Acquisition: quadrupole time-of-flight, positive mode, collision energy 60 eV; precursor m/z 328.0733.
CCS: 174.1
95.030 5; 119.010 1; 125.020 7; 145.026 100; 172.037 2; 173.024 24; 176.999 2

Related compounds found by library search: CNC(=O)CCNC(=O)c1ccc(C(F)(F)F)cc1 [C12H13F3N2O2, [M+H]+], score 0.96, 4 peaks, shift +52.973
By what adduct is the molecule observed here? [M+H]+
Neutral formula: C14H12F3N3OS
Annotate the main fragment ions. 145.026 C7H4F3+; 125.020 C7H3F2+
From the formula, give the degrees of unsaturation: 9
Predicted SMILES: CC1(c2nsc(NC(=O)c3ccc(C(F)F)c(F)c3)n2)CC1
